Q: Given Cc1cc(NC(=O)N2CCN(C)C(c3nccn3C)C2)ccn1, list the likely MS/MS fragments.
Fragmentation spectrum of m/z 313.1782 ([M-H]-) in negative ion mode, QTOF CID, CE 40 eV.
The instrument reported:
5-30%	81.048 [C4H5N2-]; 133.039 [C7H5N2O-]
>30%	107.062 [C6H7N2-]
Collision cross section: 180.2
